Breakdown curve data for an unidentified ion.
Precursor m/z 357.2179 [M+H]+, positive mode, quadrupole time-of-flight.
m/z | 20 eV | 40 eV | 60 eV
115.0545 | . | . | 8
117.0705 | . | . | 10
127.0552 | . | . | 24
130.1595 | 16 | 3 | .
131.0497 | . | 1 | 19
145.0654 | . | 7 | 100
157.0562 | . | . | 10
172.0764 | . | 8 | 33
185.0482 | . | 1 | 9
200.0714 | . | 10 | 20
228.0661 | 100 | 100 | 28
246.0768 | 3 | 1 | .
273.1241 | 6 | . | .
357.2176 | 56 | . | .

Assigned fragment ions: 228.0661 C13H10NO3+, 200.0714 C12H10NO2+, 172.0764 C11H10NO+, 130.1595 C8H20N+
Provide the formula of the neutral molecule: C21H28N2O3
Structure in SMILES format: CCC(CC)CN(CC)C(=O)c1cc(-c2ccc(O)cc2)c(C)[nH]c1=O
Name: N-ethyl-N-(2-ethylbutyl)-5-(4-hydroxyphenyl)-6-methyl-2-oxo-1,2-dihydropyridine-3-carboxamide
